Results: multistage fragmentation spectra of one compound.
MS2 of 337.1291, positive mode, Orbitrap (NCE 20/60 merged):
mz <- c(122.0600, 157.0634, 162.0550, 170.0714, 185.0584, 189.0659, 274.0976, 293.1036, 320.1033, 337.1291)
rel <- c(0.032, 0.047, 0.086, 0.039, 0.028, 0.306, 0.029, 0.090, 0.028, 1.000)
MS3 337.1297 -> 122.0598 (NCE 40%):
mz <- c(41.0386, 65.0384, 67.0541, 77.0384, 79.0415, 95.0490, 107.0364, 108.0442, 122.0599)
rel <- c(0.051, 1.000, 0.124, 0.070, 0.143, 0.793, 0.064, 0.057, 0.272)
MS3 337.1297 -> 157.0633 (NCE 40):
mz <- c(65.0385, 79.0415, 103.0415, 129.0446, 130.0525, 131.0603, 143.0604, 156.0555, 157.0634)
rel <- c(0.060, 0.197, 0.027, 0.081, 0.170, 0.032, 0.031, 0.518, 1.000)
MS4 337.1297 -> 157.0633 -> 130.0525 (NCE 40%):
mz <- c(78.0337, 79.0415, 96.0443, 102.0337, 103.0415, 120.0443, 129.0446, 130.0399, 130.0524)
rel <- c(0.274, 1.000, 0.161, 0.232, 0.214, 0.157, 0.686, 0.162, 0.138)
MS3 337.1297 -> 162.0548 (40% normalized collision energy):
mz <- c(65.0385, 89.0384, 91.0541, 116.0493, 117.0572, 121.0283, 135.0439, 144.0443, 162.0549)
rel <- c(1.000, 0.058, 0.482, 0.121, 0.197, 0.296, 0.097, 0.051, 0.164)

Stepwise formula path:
C18H17N4O3+ -(C11H9N3O2)-> C7H8NO+
C18H17N4O3+ -(C9H10NO3)-> C9H7N3+ -(CHN)-> C8H6N2+
Precursor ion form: [M+H]+. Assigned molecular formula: C18H16N4O3. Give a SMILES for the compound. c1cc(OC)ccc1Nc1nccc(Nc2cccc(C(=O)O)c2)n1.
